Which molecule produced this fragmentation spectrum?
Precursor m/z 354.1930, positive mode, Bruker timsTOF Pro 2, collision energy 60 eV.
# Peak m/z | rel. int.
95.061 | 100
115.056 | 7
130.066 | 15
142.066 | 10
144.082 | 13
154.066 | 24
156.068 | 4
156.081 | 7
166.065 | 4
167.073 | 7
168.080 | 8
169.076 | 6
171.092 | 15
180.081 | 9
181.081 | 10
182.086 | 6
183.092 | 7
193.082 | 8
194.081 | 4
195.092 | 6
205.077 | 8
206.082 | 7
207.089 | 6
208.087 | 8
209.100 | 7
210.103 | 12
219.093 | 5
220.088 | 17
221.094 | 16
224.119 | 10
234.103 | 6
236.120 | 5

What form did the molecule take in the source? [M+H]+
State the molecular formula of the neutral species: C19H23N5O2
Functional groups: amide; benzene ring; indole; pyrazole
Annotated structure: c12ccccc1[nH]cc2CC(NC(C)=O)C(=O)N(C)Cc1cnn(C)c1
So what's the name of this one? 2-acetamido-3-(1H-indol-3-yl)-N-methyl-N-[(1-methyl-1H-pyrazol-4-yl)methyl]propanamide
